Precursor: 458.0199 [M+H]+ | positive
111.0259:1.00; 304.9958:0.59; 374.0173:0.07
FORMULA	C17H20BrN3O3S2
PRECURSOR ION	C17H21BrN3O3S2+
GROUPS	sulfonamide, urea, benzene ring, piperazine, thiophene, aryl bromide
SMILES	CC(NC(=O)N1CCN(S(=O)(=O)c2cccc(Br)c2)CC1)c1cccs1
INSTRUMENT	Orbitrap ID-X
COLLISION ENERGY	NCE 20%
